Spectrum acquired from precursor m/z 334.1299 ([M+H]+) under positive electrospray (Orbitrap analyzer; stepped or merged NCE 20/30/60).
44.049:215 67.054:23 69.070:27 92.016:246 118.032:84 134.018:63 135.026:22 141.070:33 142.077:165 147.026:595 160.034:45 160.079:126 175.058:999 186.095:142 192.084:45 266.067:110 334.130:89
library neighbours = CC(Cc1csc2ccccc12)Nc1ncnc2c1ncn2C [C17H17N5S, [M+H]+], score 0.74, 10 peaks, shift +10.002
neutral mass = 333.1221
candidate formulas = C12H20ClF4N3O (-1.4 ppm), C18H23NOS2 (+1.6 ppm), C17H19NO6 (+4.2 ppm); 28 CHNOPSFCl formulas within 5 ppm
formula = C18H23NOS2
precursor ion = C18H24NOS2+
fragments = 175.058 C11H11S+; 147.026 C9H7S+; 92.016 C2H6NOS+
groups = amide, thioether, benzene ring, thiophene
smiles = CC(Cc1csc2ccccc12)NC(=O)CSC1CCCC1
